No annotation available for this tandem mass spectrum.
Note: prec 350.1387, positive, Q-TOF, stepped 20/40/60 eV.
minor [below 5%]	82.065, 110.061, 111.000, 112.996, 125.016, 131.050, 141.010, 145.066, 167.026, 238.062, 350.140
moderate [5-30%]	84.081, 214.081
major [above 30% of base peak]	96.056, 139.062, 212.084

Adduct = [M+H]+
Neutral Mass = 349.1306
Fragments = 212.084 C11H15ClNO+; 139.062 C5H7N4O+; 111.000 C6H4Cl+; 96.056 C4H6N3+; 84.081 C5H10N+
Diagnostic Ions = 84.081 = tetrahydropyridinium (piperidine type)
Formula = C16H20ClN5O2
Rdbe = 9
Groups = urea, benzene ring, piperidine, aryl chloride
Smiles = Cn1ncnc1CNC(=O)N1CCC(Oc2ccccc2Cl)CC1
Name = 4-(2-chlorophenoxy)-N-[(1-methyl-1H-1,2,4-triazol-5-yl)methyl]piperidine-1-carboxamide
